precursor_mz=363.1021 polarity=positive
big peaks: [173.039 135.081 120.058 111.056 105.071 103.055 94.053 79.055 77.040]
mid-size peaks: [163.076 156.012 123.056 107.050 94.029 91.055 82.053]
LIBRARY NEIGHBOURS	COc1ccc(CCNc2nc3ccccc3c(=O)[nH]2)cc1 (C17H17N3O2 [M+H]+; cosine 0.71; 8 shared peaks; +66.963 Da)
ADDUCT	[M+H]+
FORMULA	C17H18N2O5S
PRECURSOR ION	C17H19N2O5S+
FRAGMENTS	135.081 C9H11O+, 105.071 C8H9+, 103.055 C8H7+, 94.053 C5H6N2+, 79.055 C6H7+
DIAGNOSTIC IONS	91.055 = benzyl/tropylium; 77.040 = phenyl
NAME	N-(4-methanesulfonylpyridin-2-yl)-6-methoxy-3,4-dihydro-2H-1-benzopyran-3-carboxamide
SMILES	COc1ccc2c(c1)CC(C(=O)Nc1cc(S(C)(=O)=O)ccn1)CO2
INSTRUMENT	Bruker timsTOF Pro 2
COLLISION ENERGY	60 eV
CCS	185.1
